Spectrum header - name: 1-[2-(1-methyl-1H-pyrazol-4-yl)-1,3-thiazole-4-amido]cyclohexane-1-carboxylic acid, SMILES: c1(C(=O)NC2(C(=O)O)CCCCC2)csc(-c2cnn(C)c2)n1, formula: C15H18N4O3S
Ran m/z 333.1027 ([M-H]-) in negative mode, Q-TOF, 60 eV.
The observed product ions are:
[182.063,256]|[166.048,161]|[149.001,153]|[140.029,70]|[136.011,177]|[135.997,85]|[135.004,132] "C6H3N2S-"|[125.060,228] "C7H9O2-"|[106.041,538]|[105.046,61]|[91.030,999]|[91.017,256]|[81.976,564] "C3NS-"|[81.048,181]|[81.043,75]|[79.031,268] "C4H3N2-"
Collision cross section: 190.0
